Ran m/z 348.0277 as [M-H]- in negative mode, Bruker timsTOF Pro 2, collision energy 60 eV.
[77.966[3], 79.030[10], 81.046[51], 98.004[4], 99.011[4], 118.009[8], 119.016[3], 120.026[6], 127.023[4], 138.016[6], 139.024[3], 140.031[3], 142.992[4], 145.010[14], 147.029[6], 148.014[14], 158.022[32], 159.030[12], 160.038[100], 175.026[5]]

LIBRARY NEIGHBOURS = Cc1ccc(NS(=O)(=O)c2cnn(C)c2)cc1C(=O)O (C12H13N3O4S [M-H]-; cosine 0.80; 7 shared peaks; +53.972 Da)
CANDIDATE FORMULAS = C12H10F3N3O4S (+1.6 ppm), C18H11N3OS2 (+1.8 ppm), C13H17FNO3PS2 (-6.2 ppm); 118 CHNOPSFCl formulas within 10 ppm
FORMULA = C12H10F3N3O4S
SMILES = Cn1cc(S(=O)(=O)Nc2cc(C(=O)O)cc(C(F)(F)F)c2)cn1
NAME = 3-(1-methyl-1H-pyrazole-4-sulfonamido)-5-(trifluoromethyl)benzoic acid
